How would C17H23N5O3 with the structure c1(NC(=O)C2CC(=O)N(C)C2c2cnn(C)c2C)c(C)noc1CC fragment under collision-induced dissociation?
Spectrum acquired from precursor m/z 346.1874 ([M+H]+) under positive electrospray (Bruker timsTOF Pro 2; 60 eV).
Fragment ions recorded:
94.066:6[C6H8N+] 97.077:10[C5H9N2+] 98.060:21[C5H8NO+] 107.061:8[C6H7N2+] 108.081:5 109.076:5[C6H9N2+] 119.061:5[C7H7N2+] 121.076:4[C7H9N2+] 123.056:100[C6H7N2O+] 123.092:4[C7H11N2+] 125.071:7[C6H9N2O+] 133.077:21[C8H9N2+] 135.092:21[C8H11N2+] 138.103:14[C7H12N3+] 161.072:10[C9H9N2O+]
CCS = 187.8
